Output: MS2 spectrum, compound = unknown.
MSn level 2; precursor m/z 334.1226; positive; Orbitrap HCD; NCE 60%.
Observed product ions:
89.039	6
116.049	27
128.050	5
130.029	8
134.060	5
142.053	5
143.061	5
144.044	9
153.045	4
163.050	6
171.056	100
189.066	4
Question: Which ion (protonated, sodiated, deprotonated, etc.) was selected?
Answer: [M+H]+
Question: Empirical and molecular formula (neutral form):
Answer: C16H19N3O3S
Question: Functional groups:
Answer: amide; benzene ring; pyrazole
Question: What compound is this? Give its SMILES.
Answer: O=C(NCC1CCCS(=O)(=O)C1)c1ccnn1-c1ccccc1
